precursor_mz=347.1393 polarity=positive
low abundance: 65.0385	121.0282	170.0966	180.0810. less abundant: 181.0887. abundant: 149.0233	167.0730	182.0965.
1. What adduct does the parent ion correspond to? [M+H]+
2. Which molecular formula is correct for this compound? C21H18N2O3
3. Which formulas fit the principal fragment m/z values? 182.0965 C13H12N+; 181.0887 C13H11N+; 170.0966 C12H12N+; 167.0730 C12H9N+; 149.0233 C8H5O3+; 121.0282 C7H5O2+
4. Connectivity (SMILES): c1ccnc(-c2cccc(C)c2)c1CNC(=O)c1ccc2c(c1)OCO2
5. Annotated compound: N-{[2-(3-METHYLPHENYL)PYRIDIN-3-YL]METHYL}-2H-1,3-BENZODIOXOLE-5-CARBOXAMIDE
6. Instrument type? Orbitrap ID-X
7. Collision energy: NCE 60
